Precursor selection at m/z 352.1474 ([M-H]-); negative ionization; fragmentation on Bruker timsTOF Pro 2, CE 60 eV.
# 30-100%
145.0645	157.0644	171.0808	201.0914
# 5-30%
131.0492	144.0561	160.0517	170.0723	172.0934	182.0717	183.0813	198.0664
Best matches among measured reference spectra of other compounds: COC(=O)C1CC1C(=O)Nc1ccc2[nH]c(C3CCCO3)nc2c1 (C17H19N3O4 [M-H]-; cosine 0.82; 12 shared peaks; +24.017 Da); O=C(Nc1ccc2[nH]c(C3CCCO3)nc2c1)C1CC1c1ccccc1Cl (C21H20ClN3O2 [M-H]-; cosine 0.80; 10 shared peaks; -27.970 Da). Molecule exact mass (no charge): 353.1540. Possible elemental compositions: C20H20FN3O2 (+2.0 ppm), C13H28N3O4PS (+2.4 ppm), C10H21F2N9OS (-3.1 ppm), C16H26ClF2NO3 (-6.4 ppm); 55 CHNOPSFCl formulas within 10 ppm. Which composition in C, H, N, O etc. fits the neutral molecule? C20H20FN3O2. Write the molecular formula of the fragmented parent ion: C20H19FN3O2-. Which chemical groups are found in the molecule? amide, benzene ring, imidazole, aryl fluoride. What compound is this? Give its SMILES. c1(CCC(=O)Nc2ccc3[nH]c(C4CCCO4)nc3c2)ccc(F)cc1. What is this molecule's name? 3-(4-fluorophenyl)-N-[2-(oxolan-2-yl)-1H-1,3-benzodiazol-5-yl]propanamide.
